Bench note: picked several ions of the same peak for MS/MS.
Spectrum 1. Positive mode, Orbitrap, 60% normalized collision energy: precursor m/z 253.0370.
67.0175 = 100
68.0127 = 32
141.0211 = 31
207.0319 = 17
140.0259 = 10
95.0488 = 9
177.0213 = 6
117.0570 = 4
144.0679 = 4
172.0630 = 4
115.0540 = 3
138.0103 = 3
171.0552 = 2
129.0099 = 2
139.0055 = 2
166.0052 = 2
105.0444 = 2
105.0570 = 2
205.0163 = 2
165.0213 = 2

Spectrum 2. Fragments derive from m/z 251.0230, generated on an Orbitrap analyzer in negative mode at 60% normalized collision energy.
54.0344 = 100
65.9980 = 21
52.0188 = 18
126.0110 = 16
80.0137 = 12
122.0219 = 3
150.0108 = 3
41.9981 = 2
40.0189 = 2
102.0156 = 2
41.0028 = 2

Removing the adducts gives 252.0297 from 253.0370 as [M+H]+, 252.0303 from 251.0230 as [M-H]-.
1. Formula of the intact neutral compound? C11H9ClN2O3
2. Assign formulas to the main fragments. from the [M-H]- precursor, 126.0110 C6H5ClN-, 80.0137 C4H2NO-, 65.9980 C3NO-, 54.0344 C3H4N-, 52.0188 C3H2N-
3. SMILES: C1(=O)CC(CC(=O)O)=NN1c1cccc(Cl)c1
